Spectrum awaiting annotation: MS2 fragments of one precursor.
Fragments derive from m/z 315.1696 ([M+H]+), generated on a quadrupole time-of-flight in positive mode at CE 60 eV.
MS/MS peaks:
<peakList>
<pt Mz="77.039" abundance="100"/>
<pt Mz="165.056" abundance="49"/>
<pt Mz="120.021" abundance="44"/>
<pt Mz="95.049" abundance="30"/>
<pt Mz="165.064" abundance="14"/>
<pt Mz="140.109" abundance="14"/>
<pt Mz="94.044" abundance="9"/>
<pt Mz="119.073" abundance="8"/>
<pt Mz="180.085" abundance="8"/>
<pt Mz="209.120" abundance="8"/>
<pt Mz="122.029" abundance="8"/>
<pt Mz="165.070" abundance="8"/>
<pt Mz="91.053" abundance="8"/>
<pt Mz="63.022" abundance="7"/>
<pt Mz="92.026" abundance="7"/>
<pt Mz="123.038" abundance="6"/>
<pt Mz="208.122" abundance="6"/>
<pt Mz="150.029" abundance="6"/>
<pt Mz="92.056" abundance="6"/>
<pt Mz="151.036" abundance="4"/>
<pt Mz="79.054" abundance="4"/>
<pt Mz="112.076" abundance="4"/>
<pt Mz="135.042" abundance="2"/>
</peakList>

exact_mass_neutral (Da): 314.1630
Precursor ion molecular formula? C18H23N2O3+
Formula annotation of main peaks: 209.120 C15H15N+, 165.056 C9H9O3+, 120.021 C7H4O2+, 119.073 C8H9N+, 95.049 C6H7O+, 92.026 C6H4O+, 91.053 C7H7+, 77.039 C6H5+
m/z 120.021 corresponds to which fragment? C7H4O2+
Mass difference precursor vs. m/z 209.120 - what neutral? C3H8NO3
Substructure-indicative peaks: 91.053 = benzyl/tropylium; 77.039 = phenyl
Best-fit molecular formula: C18H22N2O3
Rings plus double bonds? 9
Functional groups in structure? methoxy; secondary amine; aniline nitrogen; benzene ring
SMILES: COc1cc(CNCc2cccc(N(C)C)c2)cc2c1OCO2
Name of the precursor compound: 3-({[(7-methoxy-1,3-dioxaindan-5-yl)methyl]amino}methyl)-N,N-dimethylaniline
